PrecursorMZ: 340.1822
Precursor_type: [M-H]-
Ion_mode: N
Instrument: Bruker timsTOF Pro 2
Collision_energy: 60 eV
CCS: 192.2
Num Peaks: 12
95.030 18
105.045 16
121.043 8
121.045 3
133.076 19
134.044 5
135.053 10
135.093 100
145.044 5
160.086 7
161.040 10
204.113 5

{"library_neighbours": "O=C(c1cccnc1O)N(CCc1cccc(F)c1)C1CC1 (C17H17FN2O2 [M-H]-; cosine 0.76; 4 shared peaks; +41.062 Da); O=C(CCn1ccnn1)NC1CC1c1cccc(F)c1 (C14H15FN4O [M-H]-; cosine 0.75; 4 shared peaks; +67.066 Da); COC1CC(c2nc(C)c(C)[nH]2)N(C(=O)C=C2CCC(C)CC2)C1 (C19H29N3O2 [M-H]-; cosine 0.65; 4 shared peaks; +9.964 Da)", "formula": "C20H24FN3O", "smiles": "CC1CCc2n[nH]c(C(=O)N3CC(c4ccc(F)cc4)CC3C)c2C1", "name": "3-[4-(4-fluorophenyl)-2-methylpyrrolidine-1-carbonyl]-5-methyl-4,5,6,7-tetrahydro-2H-indazole"}
